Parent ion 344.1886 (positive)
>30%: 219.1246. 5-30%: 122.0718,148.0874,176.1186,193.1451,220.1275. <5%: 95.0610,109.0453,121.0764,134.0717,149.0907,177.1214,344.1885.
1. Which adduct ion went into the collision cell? [M+H]+
2. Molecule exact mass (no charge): 343.1808
3. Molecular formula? C18H22FN5O
4. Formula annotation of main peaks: 219.1246 C11H15N4O+, 193.1451 C10H17N4+, 176.1186 C10H14N3+, 148.0874 C8H10N3+, 122.0718 C6H8N3+
5. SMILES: Cc1ccc(N2CCCC(NC(=O)NCc3cccc(F)c3)C2)nn1
6. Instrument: Bruker timsTOF Pro 2
7. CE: stepped 20/40/60 eV
8. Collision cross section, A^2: 176.1
